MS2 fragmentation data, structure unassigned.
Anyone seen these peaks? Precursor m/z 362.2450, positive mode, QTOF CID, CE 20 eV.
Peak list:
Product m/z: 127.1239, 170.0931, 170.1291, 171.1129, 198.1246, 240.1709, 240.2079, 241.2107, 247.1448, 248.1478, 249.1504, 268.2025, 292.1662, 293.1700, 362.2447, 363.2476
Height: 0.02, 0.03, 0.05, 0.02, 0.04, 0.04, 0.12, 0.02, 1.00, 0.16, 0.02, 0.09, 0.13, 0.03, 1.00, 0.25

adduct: [M+H]+
formula: C20H31N3O3
groups: amide, tertiary amine, carbamate, benzene ring
smiles: CCC(C)(C)NC(=O)C(C)N1CCCN(C(=O)Oc2ccccc2)CC1
